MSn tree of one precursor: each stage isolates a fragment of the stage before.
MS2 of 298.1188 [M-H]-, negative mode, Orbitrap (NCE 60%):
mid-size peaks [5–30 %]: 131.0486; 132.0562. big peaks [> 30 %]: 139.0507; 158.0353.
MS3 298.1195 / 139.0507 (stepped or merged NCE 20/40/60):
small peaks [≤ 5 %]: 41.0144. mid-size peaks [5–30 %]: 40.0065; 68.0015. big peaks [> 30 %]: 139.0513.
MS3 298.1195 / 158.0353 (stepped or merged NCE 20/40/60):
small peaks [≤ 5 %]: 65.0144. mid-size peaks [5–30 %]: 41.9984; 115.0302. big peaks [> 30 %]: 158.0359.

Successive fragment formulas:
C16H16N3O3-, minus C10H9NO gives C6H7N2O2-
C16H16N3O3-, minus C8H12O2 gives C8H4N3O-
Formula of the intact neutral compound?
C16H17N3O3
Tentative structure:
O=C(Nc1cccc(-c2noc(C3CCCO3)n2)c1)C1CC1
